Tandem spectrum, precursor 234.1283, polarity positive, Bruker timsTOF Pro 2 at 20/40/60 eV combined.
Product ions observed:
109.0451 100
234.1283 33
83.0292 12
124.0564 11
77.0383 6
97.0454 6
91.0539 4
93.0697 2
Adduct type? [M+H-NH3]+. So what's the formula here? C14H19FN2O. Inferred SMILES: NC(=O)C1CCCCC1NCc1ccccc1F.
